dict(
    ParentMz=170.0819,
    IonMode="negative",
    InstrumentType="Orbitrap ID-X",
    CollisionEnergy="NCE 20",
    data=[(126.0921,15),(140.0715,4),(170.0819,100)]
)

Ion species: [M-H]-
Molecular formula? C8H13NO3
Interpreted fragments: 140.0715 C7H10NO2-, 126.0921 C7H12NO-
What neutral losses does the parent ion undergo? CH2O (formaldehyde) to 140.0715, CO2 (carbon dioxide) to 126.0921
Can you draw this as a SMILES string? CC(C)N1CC(C(=O)O)CC1=O
